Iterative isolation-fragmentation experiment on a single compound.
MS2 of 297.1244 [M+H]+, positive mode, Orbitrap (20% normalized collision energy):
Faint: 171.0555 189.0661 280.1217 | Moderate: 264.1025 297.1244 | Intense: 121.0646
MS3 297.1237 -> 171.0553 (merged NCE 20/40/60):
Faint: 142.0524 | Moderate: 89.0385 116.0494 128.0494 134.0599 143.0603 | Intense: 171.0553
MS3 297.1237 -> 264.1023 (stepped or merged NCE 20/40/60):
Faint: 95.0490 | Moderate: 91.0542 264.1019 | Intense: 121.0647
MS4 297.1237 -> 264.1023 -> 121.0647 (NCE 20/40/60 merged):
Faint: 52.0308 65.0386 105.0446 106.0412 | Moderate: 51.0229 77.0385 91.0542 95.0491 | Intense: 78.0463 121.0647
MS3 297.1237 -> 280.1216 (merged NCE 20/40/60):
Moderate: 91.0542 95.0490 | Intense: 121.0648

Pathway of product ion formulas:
C17H17N2O3+ -(C7H10O2)-> C10H7N2O+
C17H17N2O3+ -(H3NO)-> C17H14NO2+ -(C9H5NO)-> C8H9O+
C17H17N2O3+ -(HO)-> C17H16N2O2+
Formula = C17H16N2O3
Class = Indoles and derivatives / Indolecarboxylic acids and derivatives
Smiles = COc1ccc(Cn2ccc3ccc(C(=O)NO)cc32)cc1
